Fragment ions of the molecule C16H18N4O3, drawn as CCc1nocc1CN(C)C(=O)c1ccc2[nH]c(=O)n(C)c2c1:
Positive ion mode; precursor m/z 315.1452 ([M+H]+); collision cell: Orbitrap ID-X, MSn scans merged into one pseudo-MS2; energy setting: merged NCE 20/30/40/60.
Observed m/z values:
Big peaks:
92.0494 [C6H6N+] 119.0604 [C7H7N2+] 147.0553 [C8H7N2O+] 175.0502 [C9H7N2O2+]
Mid-size peaks:
54.0336 [C3H4N+] 58.0287 [C2H4NO+] 65.0385 82.0284 [C4H4NO+] 149.0709 [C8H9N2O+] 165.0658 [C8H9N2O2+] 206.0924 [C10H12N3O2+] 315.1452 [C16H19N4O3+]
